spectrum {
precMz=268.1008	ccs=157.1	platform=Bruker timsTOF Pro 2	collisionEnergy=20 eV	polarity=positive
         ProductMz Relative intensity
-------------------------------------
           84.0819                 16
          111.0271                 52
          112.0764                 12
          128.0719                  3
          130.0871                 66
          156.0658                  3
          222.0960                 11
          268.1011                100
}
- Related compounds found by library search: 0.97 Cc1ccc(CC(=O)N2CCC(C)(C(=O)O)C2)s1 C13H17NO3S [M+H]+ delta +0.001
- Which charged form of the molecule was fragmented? [M+H]+
- Theoretical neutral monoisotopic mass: 267.0929
- Molecular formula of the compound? C13H17NO3S
- Precursor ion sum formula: C13H18NO3S+
- Which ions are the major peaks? 222.0960 C12H16NOS+; 130.0871 C6H12NO2+; 112.0764 C6H10NO+; 111.0271 C6H7S+; 84.0819 C5H10N+
- Which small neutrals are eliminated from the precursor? CH2O2 (formic acid (or H2O + CO)) to 222.0960
- How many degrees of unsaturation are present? 6
- SMILES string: CC(C(=O)N1CCC(C)(C(=O)O)C1)c1cccs1
